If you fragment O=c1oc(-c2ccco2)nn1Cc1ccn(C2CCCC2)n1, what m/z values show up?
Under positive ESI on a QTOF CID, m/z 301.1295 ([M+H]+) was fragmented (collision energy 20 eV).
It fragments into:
strong (>30%): 149.1081 [C9H13N2+] 233.0677 [C10H9N4O3+] 301.1305 [C15H17N4O3+]
medium (5-30%): 81.0458 [C4H5N2+] 96.0568 161.0831 [C8H9N4+] 171.0674 [C9H7N4+] 189.0778 [C9H9N4O+] 229.1452 257.1405 [C14H17N4O+]
Collision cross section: 169.5
